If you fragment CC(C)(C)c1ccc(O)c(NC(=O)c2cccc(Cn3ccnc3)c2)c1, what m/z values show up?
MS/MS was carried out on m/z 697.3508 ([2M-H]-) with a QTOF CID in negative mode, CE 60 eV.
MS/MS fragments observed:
348.1719 | 1.00 "C21H22N3O2-" / 190.0873 | 0.12 "C11H12NO2-" / 330.1606 | 0.08 "C21H20N3O-"
CCS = 275.9
